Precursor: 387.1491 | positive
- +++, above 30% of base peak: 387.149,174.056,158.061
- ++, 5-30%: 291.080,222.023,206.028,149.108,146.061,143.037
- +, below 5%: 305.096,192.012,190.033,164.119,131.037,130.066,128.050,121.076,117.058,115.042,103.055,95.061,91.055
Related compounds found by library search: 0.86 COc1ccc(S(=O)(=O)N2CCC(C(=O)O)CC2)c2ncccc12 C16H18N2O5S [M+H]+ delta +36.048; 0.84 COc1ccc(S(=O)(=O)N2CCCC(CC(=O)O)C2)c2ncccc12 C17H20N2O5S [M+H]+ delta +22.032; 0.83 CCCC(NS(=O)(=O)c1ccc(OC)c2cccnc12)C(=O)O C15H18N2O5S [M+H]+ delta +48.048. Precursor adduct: [M+H]+. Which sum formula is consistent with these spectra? C19H22N4O3S. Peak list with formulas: 158.061 C10H8NO+; 149.108 C9H13N2+; 146.061 C9H8NO+. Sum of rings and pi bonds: 11. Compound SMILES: COc1ccc(S(=O)(=O)N2CCCCC2c2ccnn2C)c2ncccc12. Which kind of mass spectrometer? Bruker timsTOF Pro 2. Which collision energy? stepped 20/40/60 eV. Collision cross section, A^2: 178.8.
